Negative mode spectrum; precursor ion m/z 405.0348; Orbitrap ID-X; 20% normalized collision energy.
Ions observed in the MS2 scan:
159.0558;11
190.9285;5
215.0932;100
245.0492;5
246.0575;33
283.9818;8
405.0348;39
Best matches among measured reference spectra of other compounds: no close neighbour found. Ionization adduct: [M-H]-. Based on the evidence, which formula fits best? C18H16Cl2N4OS. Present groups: amide, thioether, benzene ring, aryl chloride. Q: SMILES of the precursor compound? Cn1c(CNC(=O)c2ccccc2)nnc1SCc1ccc(Cl)c(Cl)c1.
